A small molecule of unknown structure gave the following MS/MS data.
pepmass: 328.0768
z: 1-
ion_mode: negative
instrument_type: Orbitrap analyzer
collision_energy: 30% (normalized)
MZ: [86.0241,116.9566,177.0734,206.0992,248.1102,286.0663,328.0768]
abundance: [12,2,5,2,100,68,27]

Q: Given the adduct [M-H]-, what is the neutral mass? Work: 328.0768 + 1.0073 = 329.0841 Da.
formula_candidates=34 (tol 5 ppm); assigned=C15H20ClNO3S; error=-3.5 ppm; rdbe=6
Candidate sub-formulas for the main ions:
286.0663 C13H17ClNO2S-, loss of ketene (C2H2O)
248.1102 C14H18NOS-, loss of CHClO2
177.0734 C11H13S-, loss of C4H6ClNO3
86.0241 C3H4NO2-, loss of C12H15ClOS
Substructures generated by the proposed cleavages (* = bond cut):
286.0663 *N(CC(=O)O)CC1(c2ccc(Cl)s2)CCCCC1
248.1102 *CN(CC1(c2ccc(*)s2)CCCCC1)C(C)=O
177.0734 *CC1(c2ccc(*)s2)CCCCC1
86.0241 *CN(*)CC(=O)O
What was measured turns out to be CC(=O)N(CC(=O)O)CC1(c2ccc(Cl)s2)CCCCC1, i.e. C15H20ClNO3S.
